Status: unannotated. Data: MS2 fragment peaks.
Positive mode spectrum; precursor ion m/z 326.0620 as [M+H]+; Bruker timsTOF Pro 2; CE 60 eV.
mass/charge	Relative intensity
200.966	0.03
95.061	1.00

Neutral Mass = 325.0538
Formula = C12H16BrN5O
Rdbe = 7
Smiles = CCc1n[nH]c(C(=O)N(C)Cc2nccn2C)c1Br
Name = 4-bromo-3-ethyl-N-methyl-N-[(1-methyl-1H-imidazol-2-yl)methyl]-1H-pyrazole-5-carboxamide
